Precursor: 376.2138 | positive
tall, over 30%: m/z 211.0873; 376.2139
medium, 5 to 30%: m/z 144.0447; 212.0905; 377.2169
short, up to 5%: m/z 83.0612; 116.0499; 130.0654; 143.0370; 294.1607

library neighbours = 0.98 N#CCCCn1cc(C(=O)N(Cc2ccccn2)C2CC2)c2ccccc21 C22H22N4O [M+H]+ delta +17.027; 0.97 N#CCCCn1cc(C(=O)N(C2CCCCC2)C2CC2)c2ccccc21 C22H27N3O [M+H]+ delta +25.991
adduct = [M+H]+
candidate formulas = C22H25N5O (+1.6 ppm), C22H33NS2 (+2.9 ppm), C18H33NO5S (-3.8 ppm), C22H30FNOS (+8.8 ppm), C15H32ClF2N3O3 (-9.3 ppm); 44 CHNOPSFCl formulas within 10 ppm
formula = C22H25N5O
precursor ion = C22H26N5O+
fragments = 211.0873 C13H11N2O+, 144.0447 C9H6NO+, 116.0499 C8H6N+
smiles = Cc1cncn1C1CCN(C(=O)c2cn(CCCC#N)c3ccccc23)CC1
name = 4-{3-[4-(5-methyl-1H-imidazol-1-yl)piperidine-1-carbonyl]-1H-indol-1-yl}butanenitrile
instrument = Bruker timsTOF Pro 2
collision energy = 20/40/60 eV combined
ccs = 185.6
